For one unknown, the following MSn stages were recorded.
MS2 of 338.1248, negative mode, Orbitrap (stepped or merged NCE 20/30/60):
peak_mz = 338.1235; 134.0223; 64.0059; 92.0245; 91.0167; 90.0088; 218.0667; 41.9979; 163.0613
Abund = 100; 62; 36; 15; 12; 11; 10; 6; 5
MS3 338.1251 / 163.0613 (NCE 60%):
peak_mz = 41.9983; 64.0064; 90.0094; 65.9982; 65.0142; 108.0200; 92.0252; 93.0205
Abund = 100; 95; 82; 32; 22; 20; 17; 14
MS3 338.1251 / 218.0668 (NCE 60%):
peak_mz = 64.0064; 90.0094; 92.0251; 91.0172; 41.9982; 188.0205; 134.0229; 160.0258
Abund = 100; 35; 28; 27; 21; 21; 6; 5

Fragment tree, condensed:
C17H16N5O3-, minus C10H9NO2 gives C7H7N4O-
C17H16N5O3-, minus C8H8O gives C9H8N5O2-
ADDUCT: [M-H]-
FORMULA: C17H17N5O3
SMILES: CCOc1nccn2c(CNC(=O)c3ccc(C(C)=O)cc3)nnc12
